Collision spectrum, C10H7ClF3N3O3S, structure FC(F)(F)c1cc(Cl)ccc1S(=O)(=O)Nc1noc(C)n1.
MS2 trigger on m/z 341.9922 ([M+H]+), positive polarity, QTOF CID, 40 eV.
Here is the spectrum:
m/z,rel_int,ion
301.9799,91,C10H6ClFN3O3S+
238.0172,30,
235.0144,33,
222.9945,26,
204.9518,21,C7H3ClFO2S+
196.9923,57,
188.9570,16,
180.9968,38,
178.9874,100,C7H3ClF3+
166.9937,17,
